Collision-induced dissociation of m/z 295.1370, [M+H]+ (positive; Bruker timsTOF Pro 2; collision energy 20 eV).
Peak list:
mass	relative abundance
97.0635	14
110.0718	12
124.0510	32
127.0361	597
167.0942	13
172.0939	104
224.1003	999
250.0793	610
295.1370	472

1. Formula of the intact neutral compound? C14H16F2N4O
2. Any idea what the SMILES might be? CCNC(=O)Nc1c(C)cnn1Cc1cc(F)ccc1F
3. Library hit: 1-{1-[(2,5-difluorophenyl)methyl]-4-methyl-1H-pyrazol-5-yl}-3-ethylurea
